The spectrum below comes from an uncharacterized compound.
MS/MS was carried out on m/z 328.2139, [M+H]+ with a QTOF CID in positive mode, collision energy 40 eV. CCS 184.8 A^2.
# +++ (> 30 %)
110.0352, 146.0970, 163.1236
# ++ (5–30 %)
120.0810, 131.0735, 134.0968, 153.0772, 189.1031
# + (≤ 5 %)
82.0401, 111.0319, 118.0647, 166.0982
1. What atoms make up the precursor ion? C18H26N5O+
2. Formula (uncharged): C18H25N5O
3. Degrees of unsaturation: 9
4. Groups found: aniline nitrogen, urea, benzene ring, pyrazole
5. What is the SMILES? CN1CCN(C(=O)Nc2cnn(C(C)(C)C)c2)Cc2ccccc21
